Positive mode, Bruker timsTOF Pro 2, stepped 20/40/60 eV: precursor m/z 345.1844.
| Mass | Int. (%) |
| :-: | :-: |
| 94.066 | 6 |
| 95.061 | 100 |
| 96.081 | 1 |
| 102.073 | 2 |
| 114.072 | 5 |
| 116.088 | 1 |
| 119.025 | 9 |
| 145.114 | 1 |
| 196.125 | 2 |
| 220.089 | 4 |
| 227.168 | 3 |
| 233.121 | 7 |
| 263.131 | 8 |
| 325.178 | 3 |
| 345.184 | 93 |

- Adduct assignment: [M+H]+
- Formula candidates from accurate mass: C17H21FN6O (+3.0 ppm), C21H25FO3 (-4.8 ppm), C18H29ClO4 (+4.9 ppm), C15H31Cl2FN2O (-7.6 ppm), C16H29ClN4S (-8.8 ppm); 49 CHNOPSFCl formulas within 10 ppm
- Chemical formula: C17H21FN6O
- Looking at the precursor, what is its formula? C17H22FN6O+
- Molecular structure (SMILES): CN(CC1CC(F)CN1Cc1nccn1C)C(=O)c1c[nH]c(C#N)c1
